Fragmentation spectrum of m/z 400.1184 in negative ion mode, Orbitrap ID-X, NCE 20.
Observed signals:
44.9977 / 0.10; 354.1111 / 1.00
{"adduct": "[M+HCOO]-", "neutral_mass": "355.1200", "candidate_formulas": "C18H18ClN5O (+0.6 ppm), C14H19FN5O3P (-2.1 ppm), C10H16F3N7O4 (-3.9 ppm); 41 CHNOPSFCl formulas within 5 ppm", "formula": "C18H18ClN5O", "fragments": "354.1111 C18H17ClN5O-", "class": "Benzene and substituted derivatives / Aniline and substituted anilines", "smiles": "OCCCNc1cc(-c2ccnc(Nc3cccc(Cl)c3)n2)ccn1"}
